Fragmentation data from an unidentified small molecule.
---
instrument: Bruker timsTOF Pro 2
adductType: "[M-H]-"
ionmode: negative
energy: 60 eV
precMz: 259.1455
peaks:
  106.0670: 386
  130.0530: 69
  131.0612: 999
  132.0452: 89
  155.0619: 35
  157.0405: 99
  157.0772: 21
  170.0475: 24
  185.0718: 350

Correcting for [M-H]-, the parent compound comes out at 259.1455 + 1.0073 = 260.1528 Da.
10 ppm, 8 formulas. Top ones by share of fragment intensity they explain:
C15H20N2O2 +1.1 ppm, 100%
C10H21ClN6 +4.4 ppm, 45%
C10H20F4N2O +6.2 ppm, 37%
C8H17FN8O +7.1 ppm, 46%
Going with C15H20N2O2 here - most fragments fit it, +1.1 ppm off, RDBE 7.
The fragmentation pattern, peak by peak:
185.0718 C11H9N2O-, loss of C4H10O
157.0405 C9H5N2O-, loss of C6H14O
155.0619 C10H7N2-, loss of C5H12O2
132.0452 C8H6NO-, loss of C7H13NO
131.0612 C8H7N2-, loss of C7H12O2
130.0530 C8H6N2-, loss of C7H13O2
106.0670 C7H8N-, loss of C8H11NO2
Pieces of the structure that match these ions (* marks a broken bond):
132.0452 *c1cccc(C)c1C(N)=O
106.0670 *Nc1cccc(C)c1*
The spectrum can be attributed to 2-(3,3-dimethylcyclobutaneamido)-6-methylbenzamide, C15H20N2O2, Cc1cccc(NC(=O)C2CC(C)(C)C2)c1C(N)=O.
